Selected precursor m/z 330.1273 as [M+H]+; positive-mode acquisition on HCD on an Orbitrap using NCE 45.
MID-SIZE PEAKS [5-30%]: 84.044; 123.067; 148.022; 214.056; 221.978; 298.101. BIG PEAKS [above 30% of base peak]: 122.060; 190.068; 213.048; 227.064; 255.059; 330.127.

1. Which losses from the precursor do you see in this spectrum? CH4O (methanol) to 298.101
2. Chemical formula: C17H19N3O2S
3. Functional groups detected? amide, methoxy, benzene ring, imidazole, thiazole
4. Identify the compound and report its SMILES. COCCNC(=O)CCc1csc2nc(-c3ccccc3)cn12
